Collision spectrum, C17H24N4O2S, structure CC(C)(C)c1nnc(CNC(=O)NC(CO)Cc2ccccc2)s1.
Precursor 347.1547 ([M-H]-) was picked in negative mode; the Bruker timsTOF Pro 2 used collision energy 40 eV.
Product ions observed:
Dominant, above 30% of base peak	87.0017 [C2H3N2S-], 96.0203, 98.0363, 116.0535, 143.0657 [C6H11N2S-], 213.0812 [C8H13N4OS-]
Intermediate, 5-30%	130.0075, 213.0882
